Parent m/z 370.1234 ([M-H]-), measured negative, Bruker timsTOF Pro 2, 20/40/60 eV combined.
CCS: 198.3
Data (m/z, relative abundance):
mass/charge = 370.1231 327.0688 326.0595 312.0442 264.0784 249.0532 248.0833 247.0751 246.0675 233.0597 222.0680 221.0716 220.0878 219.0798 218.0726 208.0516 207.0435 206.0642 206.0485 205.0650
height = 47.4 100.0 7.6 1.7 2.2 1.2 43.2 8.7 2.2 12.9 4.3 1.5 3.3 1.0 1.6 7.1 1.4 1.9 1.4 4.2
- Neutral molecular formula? C19H21N3O3S
- Report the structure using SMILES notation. Cc1cc(Nc2ncnc3ccc(S(C)(=O)=O)cc23)ccc1OC(C)C
